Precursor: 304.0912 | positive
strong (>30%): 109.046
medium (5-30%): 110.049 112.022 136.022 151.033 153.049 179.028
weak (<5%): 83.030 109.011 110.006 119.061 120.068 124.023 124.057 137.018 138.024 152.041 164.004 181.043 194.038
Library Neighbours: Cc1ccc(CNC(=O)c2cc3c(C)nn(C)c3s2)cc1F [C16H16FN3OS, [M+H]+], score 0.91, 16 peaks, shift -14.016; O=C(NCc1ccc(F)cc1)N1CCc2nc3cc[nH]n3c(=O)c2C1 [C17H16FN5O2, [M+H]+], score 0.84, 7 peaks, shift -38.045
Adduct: [M+H]+
Formula: C15H14FN3OS
Fragments: 179.028 C8H7N2OS+, 138.024 C6H6N2S+, 109.046 C7H6F+
Diagnostic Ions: 109.046 = fluorobenzyl
Smiles: Cc1nn(C)c2sc(C(=O)NCc3ccc(F)cc3)cc12
Instrument: Bruker timsTOF Pro 2
Collision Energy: 40 eV
Ccs: 176.9
